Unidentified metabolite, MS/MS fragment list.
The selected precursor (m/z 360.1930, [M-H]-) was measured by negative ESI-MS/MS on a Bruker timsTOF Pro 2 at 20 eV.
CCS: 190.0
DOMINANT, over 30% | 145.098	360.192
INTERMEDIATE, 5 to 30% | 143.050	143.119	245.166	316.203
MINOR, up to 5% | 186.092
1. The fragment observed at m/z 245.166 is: C15H21N2O-
2. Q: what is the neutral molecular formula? C19H27N3O4
3. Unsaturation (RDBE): 8
4. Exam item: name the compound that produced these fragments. 2-[2-(2-acetyl-1,2,3,4-tetrahydroisoquinolin-1-yl)-N-[2-(dimethylamino)ethyl]acetamido]acetic acid
5. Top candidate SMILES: C1CN(C(C)=O)C(CC(=O)N(CCN(C)C)CC(=O)O)c2ccccc21
